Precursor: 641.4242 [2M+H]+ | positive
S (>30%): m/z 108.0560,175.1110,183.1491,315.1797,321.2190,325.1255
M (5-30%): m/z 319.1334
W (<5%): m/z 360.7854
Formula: C18H28N2O3
Precursor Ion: C36H57N4O6+
Smiles: CCOc1ccccc1OCCCC(=O)N1CC(C)NC(C)C1
Instrument: Bruker timsTOF Pro 2
Collision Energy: 20/40/60 eV combined
